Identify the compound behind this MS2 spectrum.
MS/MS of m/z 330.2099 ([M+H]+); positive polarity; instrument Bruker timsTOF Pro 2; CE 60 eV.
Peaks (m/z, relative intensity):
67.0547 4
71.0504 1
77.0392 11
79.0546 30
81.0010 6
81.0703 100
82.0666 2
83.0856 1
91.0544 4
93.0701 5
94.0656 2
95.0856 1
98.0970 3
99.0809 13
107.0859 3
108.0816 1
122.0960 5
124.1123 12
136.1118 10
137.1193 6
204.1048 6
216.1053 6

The [M+H]+ assignment implies a neutral mass of 330.2099 - 1.0073 = 329.2026 Da.
Q: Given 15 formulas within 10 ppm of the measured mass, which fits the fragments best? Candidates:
C15H25F2N5O -0.3 ppm, 99%
C17H31NO3S +0.5 ppm, 99%
C17H28FNO4 +7.3 ppm, 97%
C13H27N7OS +8.6 ppm, 97%
Fragment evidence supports C17H31NO3S and C15H25F2N5O equally; accepted formula C17H31NO3S at +0.5 ppm with RDBE 3.
Top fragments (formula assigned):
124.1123 C8H14N+, loss of C9H18O3S
99.0809 C6H11O+, loss of C11H21NO2S
81.0703 C6H9+, loss of C11H23NO3S
79.0546 C6H7+, loss of C11H25NO3S
77.0392 C6H5+, loss of C11H27NO3S
What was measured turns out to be C12(CCCCC1)CC(NC1CCCCC1S(C)(=O)=O)CCO2, i.e. C17H31NO3S.
